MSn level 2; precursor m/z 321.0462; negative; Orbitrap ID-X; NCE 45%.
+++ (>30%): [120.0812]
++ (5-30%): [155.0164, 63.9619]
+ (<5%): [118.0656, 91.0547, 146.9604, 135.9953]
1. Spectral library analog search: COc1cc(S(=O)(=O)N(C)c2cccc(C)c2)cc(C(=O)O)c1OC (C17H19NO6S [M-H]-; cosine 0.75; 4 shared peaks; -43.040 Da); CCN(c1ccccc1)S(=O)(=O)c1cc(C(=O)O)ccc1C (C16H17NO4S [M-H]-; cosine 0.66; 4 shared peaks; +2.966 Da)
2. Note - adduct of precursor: [M-H]-
3. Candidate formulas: C8H18Cl2FN4O2P (+2.0 ppm), C15H15ClN2O2S (-2.5 ppm), C8H11F5N4O2S (+3.7 ppm), C8H15ClN8S2 (-4.6 ppm); 50 CHNOPSFCl formulas within 5 ppm
4. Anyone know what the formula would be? C15H15ClN2O2S
5. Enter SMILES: CN=C(NS(=O)(=O)c1ccc(C)cc1)c1ccc(Cl)cc1
